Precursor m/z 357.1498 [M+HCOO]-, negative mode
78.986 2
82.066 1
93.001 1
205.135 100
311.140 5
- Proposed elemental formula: C15H24N2O3S
- Can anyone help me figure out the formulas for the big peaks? 311.140 C15H23N2O3S-, 205.135 C12H17N2O-
- Which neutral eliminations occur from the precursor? CH2O2 (formic acid from the adduct) to 311.140
- Structure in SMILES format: CC(C)CC(NC(=O)NCCS(C)(=O)=O)c1ccccc1
- Which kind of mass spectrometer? Bruker timsTOF Pro 2
- Which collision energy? stepped 20/40/60 eV
- CCS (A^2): 186.7
